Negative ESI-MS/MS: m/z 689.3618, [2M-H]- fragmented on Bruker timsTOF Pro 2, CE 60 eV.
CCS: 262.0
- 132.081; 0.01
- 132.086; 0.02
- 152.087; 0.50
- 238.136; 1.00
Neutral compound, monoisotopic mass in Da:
345.1853
Formula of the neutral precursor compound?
C19H24FN3O2
Identify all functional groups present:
phenol, tertiary amine, urea, benzene ring, aryl fluoride
In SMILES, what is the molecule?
CN(C)Cc1ccc(CNC(=O)N(C)Cc2ccc(O)cc2)cc1F
